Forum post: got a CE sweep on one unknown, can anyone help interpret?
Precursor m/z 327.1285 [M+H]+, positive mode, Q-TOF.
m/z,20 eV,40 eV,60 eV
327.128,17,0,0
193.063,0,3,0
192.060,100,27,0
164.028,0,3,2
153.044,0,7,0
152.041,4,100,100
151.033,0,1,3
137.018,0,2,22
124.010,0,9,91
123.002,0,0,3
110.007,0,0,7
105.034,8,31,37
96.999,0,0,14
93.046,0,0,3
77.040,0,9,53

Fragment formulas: 192.060 C9H10N3S+, 137.018 C6H5N2S+, 124.010 C5H4N2S+, 105.034 C7H5O+, 96.999 C4H3NS+, 77.040 C6H5+
Which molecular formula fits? C17H18N4OS
Output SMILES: CCn1cc(-c2csc(CN(C)C(=O)c3ccccc3)n2)cn1
